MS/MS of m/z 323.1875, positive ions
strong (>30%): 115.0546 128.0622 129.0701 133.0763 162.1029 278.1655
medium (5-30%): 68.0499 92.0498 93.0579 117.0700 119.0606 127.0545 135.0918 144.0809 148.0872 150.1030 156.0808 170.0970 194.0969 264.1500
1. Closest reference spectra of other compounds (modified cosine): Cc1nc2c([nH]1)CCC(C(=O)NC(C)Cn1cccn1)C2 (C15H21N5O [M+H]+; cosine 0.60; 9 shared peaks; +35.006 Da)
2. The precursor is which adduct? [M+H]+
3. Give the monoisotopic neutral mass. 322.1794
4. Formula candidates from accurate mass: C11H24ClFN8 (+1.8 ppm), C17H27N2O2P (-2.5 ppm), C19H22N4O (+2.7 ppm), C14H22F4N4 (+6.7 ppm), C17H32Cl2O (-8.7 ppm); 24 CHNOPSFCl formulas within 10 ppm
5. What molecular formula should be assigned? C19H22N4O
6. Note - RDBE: 11
7. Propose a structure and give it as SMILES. Cc1cc(N2CCc3c(CC(N)=O)cccc3C2)nc(C2CC2)n1
8. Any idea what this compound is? 2-[2-(2-cyclopropyl-6-methylpyrimidin-4-yl)-1,2,3,4-tetrahydroisoquinolin-5-yl]acetamide
9. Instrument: Bruker timsTOF Pro 2
10. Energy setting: 60 eV
11. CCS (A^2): 183.2
